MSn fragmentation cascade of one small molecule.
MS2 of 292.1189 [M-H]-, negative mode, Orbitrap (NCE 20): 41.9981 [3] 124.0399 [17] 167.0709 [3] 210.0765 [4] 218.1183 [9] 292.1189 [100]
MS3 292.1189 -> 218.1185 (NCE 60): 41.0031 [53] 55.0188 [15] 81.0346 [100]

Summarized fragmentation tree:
C15H18NO5- -(C2H2O3)-> C13H16NO2-
FORMULA: C15H19NO5
SMILES: Cc1coc(C(=O)NC2CCOC3(C2)CC(C(=O)O)C3)c1
